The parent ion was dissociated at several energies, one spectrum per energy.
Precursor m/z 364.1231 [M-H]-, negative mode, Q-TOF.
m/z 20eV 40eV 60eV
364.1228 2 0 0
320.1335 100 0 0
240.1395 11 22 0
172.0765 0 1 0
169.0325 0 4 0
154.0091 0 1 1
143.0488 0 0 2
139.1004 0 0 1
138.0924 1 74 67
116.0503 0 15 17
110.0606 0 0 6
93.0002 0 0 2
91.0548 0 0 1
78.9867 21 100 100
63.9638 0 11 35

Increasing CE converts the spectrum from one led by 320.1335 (C17H22NO3S-) to one led by 78.9867 (CH3O2S-).
Based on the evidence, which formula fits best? C18H23NO5S
Structure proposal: CS(=O)(=O)Cc1ccccc1CNC(=O)C1(C(=O)O)CC2(CCC2)C1
